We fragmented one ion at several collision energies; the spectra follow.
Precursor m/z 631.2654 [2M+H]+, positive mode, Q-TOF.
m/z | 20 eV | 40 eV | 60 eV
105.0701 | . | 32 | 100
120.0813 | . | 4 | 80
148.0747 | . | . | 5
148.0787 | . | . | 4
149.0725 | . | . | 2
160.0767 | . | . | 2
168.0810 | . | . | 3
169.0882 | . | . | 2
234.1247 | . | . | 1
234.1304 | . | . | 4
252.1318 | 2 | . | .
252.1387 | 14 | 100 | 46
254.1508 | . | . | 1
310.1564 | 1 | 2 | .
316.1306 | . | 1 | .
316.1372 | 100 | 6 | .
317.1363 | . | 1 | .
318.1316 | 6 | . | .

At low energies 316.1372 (C18H22NO2S+) dominates the spectrum; 105.0701 (C8H9+) does so at high energies.
Which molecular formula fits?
C18H21NO2S
Write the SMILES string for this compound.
Cc1ccc(CC(=O)Nc2cccc(CS(C)=O)c2C)cc1
Compound:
N-[3-(methanesulfinylmethyl)-2-methylphenyl]-2-(4-methylphenyl)acetamide
